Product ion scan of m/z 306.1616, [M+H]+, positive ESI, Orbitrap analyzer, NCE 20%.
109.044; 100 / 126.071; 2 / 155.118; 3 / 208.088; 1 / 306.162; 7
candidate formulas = C8H22ClF2N7O (+0.3 ppm), C17H24NO2P (-0.5 ppm), C7H22F2N7O2P (+0.8 ppm), C16H20FN3O2 (+1.2 ppm), C19H19N3O (+5.0 ppm); 13 CHNOPSFCl formulas within 5 ppm
formula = C16H20FN3O2
diagnostic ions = 109.044 = fluorobenzyl
rdbe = 8
smiles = CCC(C)Cc1nc(CC(=O)NCc2ccccc2F)no1
